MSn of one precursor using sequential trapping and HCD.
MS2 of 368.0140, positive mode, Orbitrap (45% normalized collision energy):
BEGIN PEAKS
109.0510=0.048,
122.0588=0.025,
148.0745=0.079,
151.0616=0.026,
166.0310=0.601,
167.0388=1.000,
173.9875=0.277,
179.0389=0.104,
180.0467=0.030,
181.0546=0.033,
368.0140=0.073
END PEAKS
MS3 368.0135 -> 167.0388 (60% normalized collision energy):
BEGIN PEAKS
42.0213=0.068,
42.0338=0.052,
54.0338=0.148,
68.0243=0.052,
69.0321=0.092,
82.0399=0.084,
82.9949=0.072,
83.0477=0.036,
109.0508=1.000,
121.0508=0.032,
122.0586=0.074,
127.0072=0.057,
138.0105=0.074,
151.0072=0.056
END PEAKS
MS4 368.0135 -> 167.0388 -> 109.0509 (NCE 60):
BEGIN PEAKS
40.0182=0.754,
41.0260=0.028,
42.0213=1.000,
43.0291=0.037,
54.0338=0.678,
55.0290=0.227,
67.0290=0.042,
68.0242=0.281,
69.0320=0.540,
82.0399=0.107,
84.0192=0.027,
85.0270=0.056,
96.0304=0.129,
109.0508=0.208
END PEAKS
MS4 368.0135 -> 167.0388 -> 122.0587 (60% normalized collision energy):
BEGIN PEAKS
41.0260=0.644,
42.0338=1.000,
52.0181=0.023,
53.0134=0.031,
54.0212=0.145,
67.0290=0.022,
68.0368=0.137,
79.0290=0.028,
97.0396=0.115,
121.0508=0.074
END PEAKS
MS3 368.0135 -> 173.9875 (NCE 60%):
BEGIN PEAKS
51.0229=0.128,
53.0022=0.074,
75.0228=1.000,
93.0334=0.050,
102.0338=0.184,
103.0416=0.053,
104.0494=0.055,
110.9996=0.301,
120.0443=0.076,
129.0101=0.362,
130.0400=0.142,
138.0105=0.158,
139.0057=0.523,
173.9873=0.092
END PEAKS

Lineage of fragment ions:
C14H12Cl2N5OS+ -(C8H5Cl2NO)-> C6H7N4S+ -(C2H2S)-> C4H5N4+
C14H12Cl2N5OS+ -(C8H5Cl2NO)-> C6H7N4S+ -(CHS)-> C5H6N4+
C14H12Cl2N5OS+ -(C7H6N4OS)-> C7H6Cl2N+
Note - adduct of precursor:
[M+H]+
What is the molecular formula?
C14H11Cl2N5OS
Canonical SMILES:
c12nncn1c(SCC(=O)Nc1c(Cl)cccc1Cl)cc(C)n2
What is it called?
N-(2,6-dichlorophenyl)-2-[(7-methyl[1,2,4]triazolo[4,3-a]pyrimidin-5-yl)sulfanyl]acetamide
